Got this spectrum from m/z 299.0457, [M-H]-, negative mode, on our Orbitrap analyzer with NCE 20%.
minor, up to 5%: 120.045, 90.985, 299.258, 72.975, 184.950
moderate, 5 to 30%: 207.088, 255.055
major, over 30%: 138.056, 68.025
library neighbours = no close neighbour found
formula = C10H12N4O5S
fragments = 255.055 C9H11N4O3S-; 207.088 C9H11N4O2-; 138.056 C7H8NO2-; 68.025 C2H2N3-
rdbe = 7
smiles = CC1(Cn2ccnn2)C(C(=O)O)N2C(=O)CC2S1(=O)=O
name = Tazobactam
